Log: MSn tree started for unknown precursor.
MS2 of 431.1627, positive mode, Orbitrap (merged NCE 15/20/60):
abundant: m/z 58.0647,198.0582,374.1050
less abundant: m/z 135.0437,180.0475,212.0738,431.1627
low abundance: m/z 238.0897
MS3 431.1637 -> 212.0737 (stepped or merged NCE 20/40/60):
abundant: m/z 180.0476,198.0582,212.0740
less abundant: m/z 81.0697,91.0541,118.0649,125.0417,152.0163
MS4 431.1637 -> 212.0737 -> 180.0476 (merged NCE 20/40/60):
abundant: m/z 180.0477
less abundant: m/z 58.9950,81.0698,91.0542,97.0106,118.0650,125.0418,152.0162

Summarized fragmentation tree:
C22H27N2O5S+ -(C12H13NO3)-> C10H14NO2S+ -(CH4O)-> C9H10NOS+
1. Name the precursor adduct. [M+H]+
2. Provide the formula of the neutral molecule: C22H26N2O5S
3. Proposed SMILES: COC(=O)c1c(NC(=O)Cc2ccc3c(c2)OCO3)sc2c1CC(C)(C)NC2(C)C
